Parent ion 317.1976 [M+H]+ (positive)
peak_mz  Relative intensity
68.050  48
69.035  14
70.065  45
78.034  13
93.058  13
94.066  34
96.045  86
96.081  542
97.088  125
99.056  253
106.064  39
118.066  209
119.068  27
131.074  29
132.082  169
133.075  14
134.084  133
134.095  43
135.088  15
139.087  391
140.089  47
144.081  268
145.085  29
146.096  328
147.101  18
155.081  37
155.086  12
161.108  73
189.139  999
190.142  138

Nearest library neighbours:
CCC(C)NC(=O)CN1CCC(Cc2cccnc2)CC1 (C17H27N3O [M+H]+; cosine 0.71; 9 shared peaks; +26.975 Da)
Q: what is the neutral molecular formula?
C17H24N4O2
What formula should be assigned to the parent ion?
C17H25N4O2+
Groups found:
amide; imide; tertiary amine; aniline nitrogen; urea; benzene ring; pyrrolidine
SMILES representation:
c1ccccc1NC1CCN(C(C)C(=O)NC(=O)NC2CC2)C1
MS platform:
Bruker timsTOF Pro 2
Which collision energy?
40 eV
CCS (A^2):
178.7
